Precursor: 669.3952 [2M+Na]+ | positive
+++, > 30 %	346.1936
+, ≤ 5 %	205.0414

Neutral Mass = 323.2031
Formula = C17H29N3OS
Smiles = Cc1cnc(C(C)CNC(=O)N2CCC(C(C)(C)C)CC2)s1
Instrument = Bruker timsTOF Pro 2
Collision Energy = 40 eV
Ccs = 266.7
